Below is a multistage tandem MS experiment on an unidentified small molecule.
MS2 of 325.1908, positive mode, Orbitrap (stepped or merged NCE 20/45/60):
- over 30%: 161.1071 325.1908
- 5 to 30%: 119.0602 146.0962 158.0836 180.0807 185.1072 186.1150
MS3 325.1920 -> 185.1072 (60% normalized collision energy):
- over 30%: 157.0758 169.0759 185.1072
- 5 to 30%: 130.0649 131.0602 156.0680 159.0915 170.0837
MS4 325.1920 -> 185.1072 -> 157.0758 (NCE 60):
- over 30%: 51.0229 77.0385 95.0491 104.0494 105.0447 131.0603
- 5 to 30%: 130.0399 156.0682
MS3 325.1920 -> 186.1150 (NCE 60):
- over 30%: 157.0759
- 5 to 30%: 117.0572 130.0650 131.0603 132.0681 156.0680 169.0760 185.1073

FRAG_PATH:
C20H25N2O2+ -(C8H12O2)-> C12H13N2+ -(C2H4)-> C10H9N2+
C20H25N2O2+ -(C8H11O2)-> C12H14N2+
{"adduct": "[M+H]+", "formula": "C20H24N2O2", "smiles": "Cc1cccc(OCC(=O)Nc2ccccc2N2CCCC2)c1C"}
